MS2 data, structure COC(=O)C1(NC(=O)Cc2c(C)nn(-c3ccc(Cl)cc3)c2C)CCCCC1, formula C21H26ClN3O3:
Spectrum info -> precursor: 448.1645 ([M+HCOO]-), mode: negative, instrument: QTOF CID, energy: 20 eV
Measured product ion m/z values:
233.0717 : 3
326.1455 : 47 C19H21ClN3-
327.1402 : 6
370.1262 : 6
370.1342 : 38 C20H21ClN3O2-
370.1450 : 11
402.1588 : 100 C21H25ClN3O3-
402.1682 : 14
CCS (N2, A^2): 211.0
